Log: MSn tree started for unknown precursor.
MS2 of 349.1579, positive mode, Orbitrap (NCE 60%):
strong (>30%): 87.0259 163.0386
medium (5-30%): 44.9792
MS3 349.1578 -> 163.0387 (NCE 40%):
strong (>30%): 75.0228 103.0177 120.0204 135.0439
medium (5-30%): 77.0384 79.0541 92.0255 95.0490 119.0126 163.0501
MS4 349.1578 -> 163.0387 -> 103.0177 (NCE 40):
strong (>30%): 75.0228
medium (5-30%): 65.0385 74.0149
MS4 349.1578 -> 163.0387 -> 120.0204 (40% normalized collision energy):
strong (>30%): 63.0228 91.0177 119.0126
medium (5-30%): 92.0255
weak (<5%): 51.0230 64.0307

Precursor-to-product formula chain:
C18H25N2O3S+ -(C9H18N2S)-> C9H7O3+ -(C2H4O2)-> C7H3O+
C18H25N2O3S+ -(C9H18N2S)-> C9H7O3+ -(C2H3O)-> C7H4O2+
{"adduct": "[M+H]+", "formula": "C18H24N2O3S", "smiles": "COC(=O)c1ccc(C(=O)N2CCCN(C3CCSC3)CC2)cc1"}
